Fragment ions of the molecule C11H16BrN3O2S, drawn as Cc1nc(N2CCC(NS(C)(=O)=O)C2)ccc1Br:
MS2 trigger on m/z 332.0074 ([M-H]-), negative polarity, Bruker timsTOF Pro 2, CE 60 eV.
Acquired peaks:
m/z:
63.9622 64.9705 78.9191 78.9737 78.9869 93.9973 134.0295
I(rel):
14 3 100 90 24 90 8
label:
[O2S-] [HO2S-] [Br-] [HNO2S-] [CH3O2S-] [CH4NO2S-] [C4H8NO2S-]
